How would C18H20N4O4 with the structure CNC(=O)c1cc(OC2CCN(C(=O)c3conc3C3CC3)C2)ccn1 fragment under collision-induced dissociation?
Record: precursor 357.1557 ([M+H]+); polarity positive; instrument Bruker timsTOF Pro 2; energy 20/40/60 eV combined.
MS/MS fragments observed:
357.157(0.51) <C18H21N4O4+>
205.098(0.24) <C11H13N2O2+>
153.066(1.00) <C7H9N2O2+>
136.041(0.44) <C7H6NO2+>
135.056(0.68) <C7H7N2O+>
122.024(0.10) <C6H4NO2+>
108.045(0.15) <C6H6NO+>
94.029(0.42) <C5H4NO+>
Ion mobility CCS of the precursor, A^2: 182.6
